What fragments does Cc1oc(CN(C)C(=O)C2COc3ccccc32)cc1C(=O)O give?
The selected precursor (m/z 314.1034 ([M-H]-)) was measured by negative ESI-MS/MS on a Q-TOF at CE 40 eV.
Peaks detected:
| m/z | rel. int. |
|---|---|
| 119.0505 | 999 |
| 124.0771 | 895 |
| 133.0295 | 553 |
| 173.0485 | 665 |
| 184.0530 | 491 |
| 188.0721 | 597 |
| 204.0668 | 398 |
| 213.0925 | 904 |
